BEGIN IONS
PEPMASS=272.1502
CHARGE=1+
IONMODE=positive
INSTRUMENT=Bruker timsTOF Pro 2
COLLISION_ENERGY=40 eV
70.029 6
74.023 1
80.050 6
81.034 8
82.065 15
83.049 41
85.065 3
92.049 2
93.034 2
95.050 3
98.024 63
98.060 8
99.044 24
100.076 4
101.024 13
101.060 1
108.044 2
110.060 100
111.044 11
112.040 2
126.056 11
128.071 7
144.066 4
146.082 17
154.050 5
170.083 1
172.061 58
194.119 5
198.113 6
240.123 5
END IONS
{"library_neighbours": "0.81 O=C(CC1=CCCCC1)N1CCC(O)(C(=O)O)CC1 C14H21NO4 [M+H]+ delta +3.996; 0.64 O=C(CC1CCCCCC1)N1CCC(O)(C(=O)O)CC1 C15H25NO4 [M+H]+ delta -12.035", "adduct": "[M+H]+", "formula": "C13H21NO5", "name": "4-hydroxy-1-[2-(1-methoxycyclobutyl)acetyl]piperidine-4-carboxylic acid", "smiles": "COC1(CC(=O)N2CCC(O)(C(=O)O)CC2)CCC1"}
